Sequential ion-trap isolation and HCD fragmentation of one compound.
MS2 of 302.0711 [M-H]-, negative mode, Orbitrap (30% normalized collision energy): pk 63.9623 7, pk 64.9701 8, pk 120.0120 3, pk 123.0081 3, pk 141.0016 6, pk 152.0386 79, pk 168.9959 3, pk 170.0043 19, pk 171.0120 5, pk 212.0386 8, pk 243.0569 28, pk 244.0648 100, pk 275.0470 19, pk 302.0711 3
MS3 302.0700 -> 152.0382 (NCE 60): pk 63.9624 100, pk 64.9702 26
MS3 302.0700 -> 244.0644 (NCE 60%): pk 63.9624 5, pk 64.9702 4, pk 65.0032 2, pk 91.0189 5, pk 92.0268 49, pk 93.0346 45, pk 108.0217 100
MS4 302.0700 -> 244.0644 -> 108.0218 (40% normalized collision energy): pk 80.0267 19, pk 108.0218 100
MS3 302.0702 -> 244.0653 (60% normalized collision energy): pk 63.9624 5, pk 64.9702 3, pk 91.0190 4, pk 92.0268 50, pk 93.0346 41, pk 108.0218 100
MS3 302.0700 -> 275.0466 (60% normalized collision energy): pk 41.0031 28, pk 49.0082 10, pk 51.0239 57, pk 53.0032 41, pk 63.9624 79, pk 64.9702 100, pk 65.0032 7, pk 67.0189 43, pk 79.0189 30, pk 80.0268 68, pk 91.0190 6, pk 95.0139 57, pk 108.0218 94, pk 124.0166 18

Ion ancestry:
C12H16NO6S- -(C8H6O3)-> C4H10NO3S-
C12H16NO6S- -(C2H2O2)-> C10H14NO4S- -(C4H10NO2S)-> C6H4O2-
C12H16NO6S- -(C2H3)-> C10H13NO6S-
Q: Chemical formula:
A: C12H17NO6S
Q: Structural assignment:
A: COCCN(C)S(=O)(=O)c1ccc(C(=O)O)cc1OC
